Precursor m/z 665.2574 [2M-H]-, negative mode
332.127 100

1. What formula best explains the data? C16H19N3O5
2. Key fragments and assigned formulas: 332.127 C16H18N3O5-
3. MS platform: Bruker timsTOF Pro 2
4. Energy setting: 20 eV
5. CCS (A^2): 239.2
